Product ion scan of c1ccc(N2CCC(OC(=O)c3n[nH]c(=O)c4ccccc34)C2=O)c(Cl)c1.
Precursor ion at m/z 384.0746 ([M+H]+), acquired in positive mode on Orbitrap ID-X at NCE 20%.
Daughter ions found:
[173.0347,12] "C9H5N2O2+"
[191.0451,100] "C9H7N2O3+"
[194.0368,17] "C10H9ClNO+"
[384.0744,16] "C19H15ClN3O4+"
